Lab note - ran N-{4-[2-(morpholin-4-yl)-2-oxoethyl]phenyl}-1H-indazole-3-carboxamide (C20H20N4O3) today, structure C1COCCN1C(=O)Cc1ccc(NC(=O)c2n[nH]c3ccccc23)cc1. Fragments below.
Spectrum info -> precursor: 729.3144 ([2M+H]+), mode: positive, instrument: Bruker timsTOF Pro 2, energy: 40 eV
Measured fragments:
[365.161,1000] [C20H21N4O3+]
[221.130,534] [C12H17N2O2+]
[145.040,259] [C8H5N2O+]
[278.093,153] [C16H12N3O2+]
CCS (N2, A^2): 269.6
